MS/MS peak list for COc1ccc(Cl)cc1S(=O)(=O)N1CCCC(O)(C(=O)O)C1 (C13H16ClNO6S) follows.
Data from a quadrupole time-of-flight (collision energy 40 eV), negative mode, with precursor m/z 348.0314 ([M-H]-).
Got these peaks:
Mass	rel. int.	assignment
77.9659	5	NO2S-
126.9951	3	C6H4ClO-
140.9989	17
141.9825	2
174.9630	5	C6H4ClO2S-
187.9583	8	C6H3ClNO2S-
190.9583	2	C6H4ClO3S-
219.9842	100	C7H7ClNO3S-
304.0409	6	C12H15ClNO4S-
CCS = 169.6
